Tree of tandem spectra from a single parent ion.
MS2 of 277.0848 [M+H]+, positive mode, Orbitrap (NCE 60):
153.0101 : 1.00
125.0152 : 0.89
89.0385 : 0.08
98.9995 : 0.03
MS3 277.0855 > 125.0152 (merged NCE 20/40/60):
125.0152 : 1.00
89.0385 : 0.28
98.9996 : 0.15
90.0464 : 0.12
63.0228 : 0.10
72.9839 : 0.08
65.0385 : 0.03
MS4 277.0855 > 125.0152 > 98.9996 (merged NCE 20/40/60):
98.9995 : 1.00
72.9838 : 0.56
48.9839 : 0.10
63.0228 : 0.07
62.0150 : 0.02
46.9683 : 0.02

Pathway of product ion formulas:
C13H14ClN4O+ -(C6H8N4O)-> C7H6Cl+ -(C2H2)-> C5H4Cl+
{"formula": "C13H13ClN4O", "smiles": "Cc1cccc(C(=O)N2CCn3cnnc3C2)c1Cl"}
